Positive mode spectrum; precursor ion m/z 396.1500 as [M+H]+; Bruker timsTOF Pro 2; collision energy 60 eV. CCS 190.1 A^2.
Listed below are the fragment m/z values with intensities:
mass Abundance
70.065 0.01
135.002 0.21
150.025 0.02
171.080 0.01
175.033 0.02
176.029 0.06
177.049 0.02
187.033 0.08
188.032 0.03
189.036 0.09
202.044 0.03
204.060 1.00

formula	C20H21N5O2S
smiles	CC(=O)Nc1ccc(C)c(NC(=O)C2CCCN2c2ncnc3sccc23)c1
